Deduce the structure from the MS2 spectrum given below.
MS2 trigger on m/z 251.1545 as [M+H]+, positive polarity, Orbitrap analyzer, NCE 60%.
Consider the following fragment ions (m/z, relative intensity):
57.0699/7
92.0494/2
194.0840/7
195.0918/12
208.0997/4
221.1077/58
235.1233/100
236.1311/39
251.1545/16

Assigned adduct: [M+H]+. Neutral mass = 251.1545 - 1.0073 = 250.1472 Da.
Within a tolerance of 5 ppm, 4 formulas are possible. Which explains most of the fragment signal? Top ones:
C17H18N2 +0.9 ppm, 100%
C7H16F2N8 +2.5 ppm, 99%
C9H22N4O2S +3.5 ppm, 3%
C14H19FN2O -3.7 ppm, 4%
Rather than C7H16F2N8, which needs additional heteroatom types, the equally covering C17H18N2 is selected (+0.9 ppm, RDBE 10).
Formulas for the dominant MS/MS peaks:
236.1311 C16H16N2+, loss of a methyl radical (CH3)
235.1233 C16H15N2+, loss of CH4
221.1077 C15H13N2+, loss of C2H6
195.0918 C13H11N2+, loss of butene (C4H8)
194.0840 C13H10N2+, loss of C4H9
57.0699 C4H9+, loss of C13H10N2; butyl cation
In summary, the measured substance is CC(C)(C)c1ccc(-c2nc3ccccc3[nH]2)cc1, of composition C17H18N2.
Superclass/class: Organoheterocyclic compounds > Benzimidazoles > Phenylbenzimidazoles
